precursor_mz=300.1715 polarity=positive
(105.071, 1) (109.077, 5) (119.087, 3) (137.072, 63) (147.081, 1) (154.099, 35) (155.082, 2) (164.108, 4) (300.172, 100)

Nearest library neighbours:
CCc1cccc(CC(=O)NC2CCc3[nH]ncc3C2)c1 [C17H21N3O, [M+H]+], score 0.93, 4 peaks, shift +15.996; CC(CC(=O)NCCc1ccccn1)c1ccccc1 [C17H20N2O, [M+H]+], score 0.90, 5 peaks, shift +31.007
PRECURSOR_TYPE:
[M+H]+
Candidate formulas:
C8H23FN7O2P (+2.5 ppm), C17H21N3O2 (+2.8 ppm), C11H23F2N3O4 (-4.8 ppm), C12H22ClN7 (+5.7 ppm), C12H27FNO4P (-6.5 ppm); 21 CHNOPSFCl formulas within 10 ppm
Which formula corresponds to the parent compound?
C17H21N3O2
Best-matching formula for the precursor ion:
C17H22N3O2+
What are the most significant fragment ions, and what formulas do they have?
164.108 C10H14NO+, 154.099 C7H12N3O+, 137.072 C7H9N2O+, 119.087 C9H11+, 109.077 C6H9N2+
What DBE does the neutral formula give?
9
Anyone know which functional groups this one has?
amide, benzene ring, imidazole
Top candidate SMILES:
c1c[nH]c(C2(NC(=O)CCc3ccccc3C)CCOC2)n1
Identity:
N-[3-(1H-imidazol-2-yl)oxolan-3-yl]-3-(2-methylphenyl)propanamide
Which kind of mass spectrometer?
Bruker timsTOF Pro 2
CE:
20 eV
Collision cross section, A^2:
165.1
